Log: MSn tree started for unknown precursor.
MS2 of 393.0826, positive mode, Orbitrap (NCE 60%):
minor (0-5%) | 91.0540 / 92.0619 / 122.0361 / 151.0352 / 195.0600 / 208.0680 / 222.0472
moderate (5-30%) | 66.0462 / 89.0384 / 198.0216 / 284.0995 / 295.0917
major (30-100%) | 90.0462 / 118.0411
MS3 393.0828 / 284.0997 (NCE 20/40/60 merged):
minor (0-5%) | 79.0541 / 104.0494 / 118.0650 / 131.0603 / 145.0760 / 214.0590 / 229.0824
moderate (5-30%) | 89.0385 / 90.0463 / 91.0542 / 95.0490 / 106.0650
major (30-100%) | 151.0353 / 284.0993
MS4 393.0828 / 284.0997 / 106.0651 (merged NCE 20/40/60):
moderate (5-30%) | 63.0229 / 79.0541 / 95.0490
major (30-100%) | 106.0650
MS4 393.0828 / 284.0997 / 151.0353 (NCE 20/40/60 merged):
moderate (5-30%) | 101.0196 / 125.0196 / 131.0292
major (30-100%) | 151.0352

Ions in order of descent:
C17H15F2N4O3S+, minus CH3NO3S gives C16H12F2N3+, minus C9H4F2N2 gives C7H8N+
1. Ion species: [M+H]+
2. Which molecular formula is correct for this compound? C17H14F2N4O3S
3. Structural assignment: c1(C(=O)Nc2cc(-c3cc(F)cc(F)c3)[nH]n2)ccc(CS(N)(=O)=O)cc1
